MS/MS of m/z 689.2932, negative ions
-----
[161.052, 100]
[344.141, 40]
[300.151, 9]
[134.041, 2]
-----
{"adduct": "[2M-H]-", "formula": "C18H20FN3O3", "fragments": "344.141 C18H19FN3O3-, 161.052 C9H6FN2-", "smiles": "O=C(O)CC1CCCN(C(=O)c2ccn(-c3ccc(F)cc3)n2)CC1", "name": "2-{1-[1-(4-fluorophenyl)-1H-pyrazole-3-carbonyl]azepan-4-yl}acetic acid", "instrument": "Bruker timsTOF Pro 2", "collision_energy": "60 eV", "ccs": "246.0"}
